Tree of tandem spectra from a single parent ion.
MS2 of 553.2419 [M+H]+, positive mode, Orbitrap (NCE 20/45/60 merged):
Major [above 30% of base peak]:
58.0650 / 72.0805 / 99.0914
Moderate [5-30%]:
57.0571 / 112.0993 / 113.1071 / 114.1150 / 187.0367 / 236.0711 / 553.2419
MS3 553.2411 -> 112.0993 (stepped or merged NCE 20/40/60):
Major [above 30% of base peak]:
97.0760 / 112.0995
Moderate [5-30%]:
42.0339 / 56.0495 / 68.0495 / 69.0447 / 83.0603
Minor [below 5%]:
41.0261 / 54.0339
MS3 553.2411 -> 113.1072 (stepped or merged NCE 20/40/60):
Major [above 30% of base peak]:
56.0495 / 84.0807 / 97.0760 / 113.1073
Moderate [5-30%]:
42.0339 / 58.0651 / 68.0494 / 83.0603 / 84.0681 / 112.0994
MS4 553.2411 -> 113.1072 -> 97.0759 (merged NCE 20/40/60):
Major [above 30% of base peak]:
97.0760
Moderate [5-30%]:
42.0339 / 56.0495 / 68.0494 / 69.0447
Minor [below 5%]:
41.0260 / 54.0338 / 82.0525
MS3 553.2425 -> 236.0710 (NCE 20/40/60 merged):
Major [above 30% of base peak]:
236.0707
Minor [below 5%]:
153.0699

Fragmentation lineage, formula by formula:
C30H32F3N4O3+ -(C24H20F3N2O3)-> C6H12N2+
C30H32F3N4O3+ -(C24H19F3N2O3)-> C6H13N2+ -(CH4)-> C5H9N2+
C30H32F3N4O3+ -(C15H22F3N3O)-> C15H10NO2+
formula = C30H31F3N4O3
smiles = C1CN(Cc2ccc(C(=O)Nc3ccc(C)c(Oc4ccc5c(c4)CC(=O)N5)c3)cc2C(F)(F)F)CCN1CC
name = DDR1-IN-1
